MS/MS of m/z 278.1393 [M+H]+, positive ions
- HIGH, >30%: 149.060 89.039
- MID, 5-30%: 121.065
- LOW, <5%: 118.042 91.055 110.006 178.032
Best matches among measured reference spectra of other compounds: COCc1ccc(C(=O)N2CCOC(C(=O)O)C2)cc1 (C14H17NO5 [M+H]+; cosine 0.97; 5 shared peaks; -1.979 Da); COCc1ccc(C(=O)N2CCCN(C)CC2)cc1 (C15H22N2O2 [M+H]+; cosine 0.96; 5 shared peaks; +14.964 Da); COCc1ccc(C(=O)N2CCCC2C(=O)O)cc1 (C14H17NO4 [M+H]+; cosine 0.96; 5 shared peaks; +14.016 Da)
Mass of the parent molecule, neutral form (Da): 277.1314
State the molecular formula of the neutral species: C15H19NO4
Which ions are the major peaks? 149.060 C9H9O2+; 121.065 C8H9O+; 89.039 C7H5+
2D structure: N1(C(=O)c2ccc(COC)cc2)CCCC(C(=O)O)C1
Compound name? 1-[4-(methoxymethyl)benzoyl]piperidine-3-carboxylic acid
Instrument: Bruker timsTOF Pro 2
Which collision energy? 40 eV
Collision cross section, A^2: 165.3
